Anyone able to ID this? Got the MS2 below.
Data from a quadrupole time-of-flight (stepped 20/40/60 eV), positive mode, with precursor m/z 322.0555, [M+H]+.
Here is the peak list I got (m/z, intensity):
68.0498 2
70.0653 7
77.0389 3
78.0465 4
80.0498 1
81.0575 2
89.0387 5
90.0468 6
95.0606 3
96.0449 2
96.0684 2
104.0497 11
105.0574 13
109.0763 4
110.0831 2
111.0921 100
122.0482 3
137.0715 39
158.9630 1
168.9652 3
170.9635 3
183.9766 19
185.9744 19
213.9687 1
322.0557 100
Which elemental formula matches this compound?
C14H16BrN3O
Structure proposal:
Cc1cc(NC(=O)c2c(C)nn(C)c2C)ccc1Br
